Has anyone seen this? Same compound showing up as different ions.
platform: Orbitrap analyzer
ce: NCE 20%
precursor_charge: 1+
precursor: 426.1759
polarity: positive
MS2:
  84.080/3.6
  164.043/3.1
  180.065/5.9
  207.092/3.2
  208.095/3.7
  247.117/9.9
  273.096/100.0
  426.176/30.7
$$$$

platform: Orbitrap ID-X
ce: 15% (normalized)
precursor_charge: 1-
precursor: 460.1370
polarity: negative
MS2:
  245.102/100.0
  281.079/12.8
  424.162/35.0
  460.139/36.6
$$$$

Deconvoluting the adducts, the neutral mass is 425.1686 from 426.1759 as [M+H]+; 425.1676 from 460.1370 as [M+Cl]-.
Neutral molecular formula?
C19H22F3N5O3
Assign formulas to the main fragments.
from the [M+Cl]- precursor, 424.162 C19H21F3N5O3-, 245.102 C10H12F3N4-
Output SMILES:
COc1ccc(NC(=O)N2CCC(Nc3cc(C(F)(F)F)ncn3)CC2)cc1OC
